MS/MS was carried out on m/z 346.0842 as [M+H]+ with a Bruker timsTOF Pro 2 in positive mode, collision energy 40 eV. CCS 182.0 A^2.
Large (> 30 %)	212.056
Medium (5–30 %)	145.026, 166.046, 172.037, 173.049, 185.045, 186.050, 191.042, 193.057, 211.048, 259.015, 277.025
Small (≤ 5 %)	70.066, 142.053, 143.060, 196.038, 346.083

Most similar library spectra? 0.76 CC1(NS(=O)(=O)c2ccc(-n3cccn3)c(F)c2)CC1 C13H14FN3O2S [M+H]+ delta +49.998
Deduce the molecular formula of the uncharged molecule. C14H14F3N3O2S
Interpreted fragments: 277.025 C10H8F3N2O2S+; 259.015 C10H6F3N2OS+; 211.048 C10H6F3N2+; 193.057 C10H7F2N2+; 191.042 C10H5F2N2+; 145.026 C7H4F3+; 70.066 C4H8N+
Which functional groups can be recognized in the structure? sulfonamide, benzene ring, pyrazole, trifluoromethyl
Tentative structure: CC1(NS(=O)(=O)c2cnn(-c3cccc(C(F)(F)F)c3)c2)CC1
